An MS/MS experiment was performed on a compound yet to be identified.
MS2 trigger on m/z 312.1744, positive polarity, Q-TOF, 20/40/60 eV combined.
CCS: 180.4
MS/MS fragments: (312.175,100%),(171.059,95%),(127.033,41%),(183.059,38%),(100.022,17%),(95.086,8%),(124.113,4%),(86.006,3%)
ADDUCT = [M+H]+
FORMULA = C15H25N3O2S
SMILES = OC1(CNCc2cnc(N3CCOCC3)s2)CCCCC1
